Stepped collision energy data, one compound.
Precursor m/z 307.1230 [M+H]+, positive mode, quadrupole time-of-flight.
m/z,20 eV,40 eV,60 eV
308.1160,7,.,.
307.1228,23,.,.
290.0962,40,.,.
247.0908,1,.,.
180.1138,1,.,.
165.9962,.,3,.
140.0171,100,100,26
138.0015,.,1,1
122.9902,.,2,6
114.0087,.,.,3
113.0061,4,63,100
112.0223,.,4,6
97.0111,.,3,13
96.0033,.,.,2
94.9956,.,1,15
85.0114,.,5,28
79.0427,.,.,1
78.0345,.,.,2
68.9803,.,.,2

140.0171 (C6H6NOS+) dominates at low energy and 113.0061 (C5H5OS+) at high energy.
Q: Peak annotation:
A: 290.0962 C14H16N3O2S+, 140.0171 C6H6NOS+, 113.0061 C5H5OS+, 97.0111 C5H5S+, 94.9956 C5H3S+, 85.0114 C4H5S+
Q: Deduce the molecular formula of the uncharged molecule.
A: C14H18N4O2S
Q: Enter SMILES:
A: c1(C(N)=O)csc(CNc2nnc(CC3CCCC3)o2)c1
